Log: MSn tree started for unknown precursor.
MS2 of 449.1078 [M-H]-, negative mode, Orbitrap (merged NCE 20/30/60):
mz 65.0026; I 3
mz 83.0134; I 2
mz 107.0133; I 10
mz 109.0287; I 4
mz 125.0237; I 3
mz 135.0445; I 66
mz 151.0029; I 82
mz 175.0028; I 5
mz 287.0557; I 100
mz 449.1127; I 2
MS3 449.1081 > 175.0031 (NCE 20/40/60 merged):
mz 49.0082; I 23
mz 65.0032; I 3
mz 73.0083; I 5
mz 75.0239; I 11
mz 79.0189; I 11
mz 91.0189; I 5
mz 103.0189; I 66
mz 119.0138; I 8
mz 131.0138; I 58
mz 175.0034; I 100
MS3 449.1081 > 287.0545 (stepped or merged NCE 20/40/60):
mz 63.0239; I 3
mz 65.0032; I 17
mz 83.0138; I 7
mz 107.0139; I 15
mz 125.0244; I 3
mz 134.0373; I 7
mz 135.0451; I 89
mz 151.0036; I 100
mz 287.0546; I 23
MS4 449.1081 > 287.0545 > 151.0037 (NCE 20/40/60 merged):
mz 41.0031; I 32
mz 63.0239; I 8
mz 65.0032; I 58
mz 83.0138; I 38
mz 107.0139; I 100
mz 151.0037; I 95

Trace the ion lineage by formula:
C21H21O11- -(C12H18O7)-> C9H3O4-
C21H21O11- -(C6H10O5)-> C15H11O6- -(C8H8O2)-> C7H3O4-
Q: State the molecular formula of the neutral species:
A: C21H22O11
Q: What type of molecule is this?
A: Phenylpropanoids and polyketides > Flavonoids > Flavonoid glycosides
Q: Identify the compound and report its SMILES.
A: O=C1CC(c2ccc(O)c(O)c2)Oc2cc(OC3OC(CO)C(O)C(O)C3O)cc(O)c21
Q: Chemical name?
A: Eriodictyol-7-O-glucoside
Q: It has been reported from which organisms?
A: Viscum coloratum, Viscum articulatum and 4 more
